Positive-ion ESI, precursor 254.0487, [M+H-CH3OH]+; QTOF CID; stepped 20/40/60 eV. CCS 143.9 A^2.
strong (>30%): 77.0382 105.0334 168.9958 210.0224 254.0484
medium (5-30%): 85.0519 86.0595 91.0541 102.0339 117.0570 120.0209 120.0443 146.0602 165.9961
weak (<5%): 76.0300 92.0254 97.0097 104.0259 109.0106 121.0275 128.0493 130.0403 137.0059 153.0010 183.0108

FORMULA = C12H15NO5S
SMILES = COC(=O)c1ccccc1S(=O)(=O)N1CCOCC1
